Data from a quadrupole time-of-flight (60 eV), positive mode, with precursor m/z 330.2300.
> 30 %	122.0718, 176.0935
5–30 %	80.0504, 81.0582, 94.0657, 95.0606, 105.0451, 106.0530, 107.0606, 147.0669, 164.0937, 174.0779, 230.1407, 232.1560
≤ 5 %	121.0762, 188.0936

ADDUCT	[M+H]+
NEUTRAL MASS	329.2216
FORMULA	C18H27N5O
FRAGMENTS	232.1560 C12H18N5+, 230.1407 C12H16N5+, 176.0935 C8H10N5+, 147.0669 C7H7N4+, 81.0582 C5H7N+
NAME	3-(1-methyl-1H-pyrrol-2-yl)-4-[(2-methyloxolan-2-yl)methyl]-5-(3-methylpyrrolidin-1-yl)-4H-1,2,4-triazole
SMILES	CC1CCN(c2nnc(-c3cccn3C)n2CC2(C)CCCO2)C1
